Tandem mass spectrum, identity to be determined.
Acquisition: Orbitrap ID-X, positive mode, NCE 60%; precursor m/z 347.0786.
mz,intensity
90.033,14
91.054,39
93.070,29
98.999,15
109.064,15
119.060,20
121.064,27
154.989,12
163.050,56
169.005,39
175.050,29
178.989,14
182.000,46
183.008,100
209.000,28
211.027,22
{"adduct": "[M+H]+", "neutral_mass": "346.0720", "precursor_ion": "C17H16ClN2O4+", "fragments": "211.027 C9H8ClN2O2+, 182.000 C8H5ClNO2+, 175.050 C9H7N2O2+, 163.050 C8H7N2O2+, 121.064 C8H9O+, 119.060 C7H7N2+, 93.070 C7H9+, 91.054 C7H7+", "diagnostic_ions": "91.054 = benzyl/tropylium", "formula": "C17H15ClN2O4", "rdbe": "11", "groups": "amide; benzene ring; aryl chloride", "smiles": "c1(C=NNC(=O)COc2ccc(C)cc2)cc2c(cc1Cl)OCO2"}
